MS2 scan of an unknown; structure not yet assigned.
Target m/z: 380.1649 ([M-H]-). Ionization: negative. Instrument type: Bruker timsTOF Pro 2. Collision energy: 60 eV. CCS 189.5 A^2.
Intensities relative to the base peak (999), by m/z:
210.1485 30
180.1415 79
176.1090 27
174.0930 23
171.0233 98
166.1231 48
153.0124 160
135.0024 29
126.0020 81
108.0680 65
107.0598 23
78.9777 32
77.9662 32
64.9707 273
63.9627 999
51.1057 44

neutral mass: 381.1722
precursor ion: C18H26N3O4S-
formula: C18H27N3O4S
rdbe: 7
groups: amide, sulfonamide, pyridine, piperidine
smiles: O=C(C1CCOCC1)N1CCCC(CS(=O)(=O)NCc2ccccn2)C1
